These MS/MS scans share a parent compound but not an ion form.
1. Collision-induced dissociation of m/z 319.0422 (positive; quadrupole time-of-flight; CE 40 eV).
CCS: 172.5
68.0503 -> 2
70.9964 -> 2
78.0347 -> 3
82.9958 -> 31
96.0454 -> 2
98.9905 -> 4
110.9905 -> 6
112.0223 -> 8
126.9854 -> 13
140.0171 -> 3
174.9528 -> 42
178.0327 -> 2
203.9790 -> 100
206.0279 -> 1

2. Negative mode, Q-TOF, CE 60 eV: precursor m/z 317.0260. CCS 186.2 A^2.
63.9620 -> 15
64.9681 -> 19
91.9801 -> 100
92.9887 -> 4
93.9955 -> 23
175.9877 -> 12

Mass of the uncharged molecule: 318.0349 from 319.0422 as [M+H]+, 318.0333 from 317.0260 as [M-H]-.
{"formula": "C11H14N2O5S2", "fragments": "from the [M+H]+ precursor, 203.9790 C6H6NO3S2+, 174.9528 C5H3O3S2+, 112.0223 C5H6NS+, 110.9905 C5H3OS+, 82.9958 C4H3S+", "smiles": "CNS(=O)(=O)c1csc(C(=O)N2CCC(C(=O)O)C2)c1", "name": "1-[4-(methylsulfamoyl)thiophene-2-carbonyl]pyrrolidine-3-carboxylic acid"}
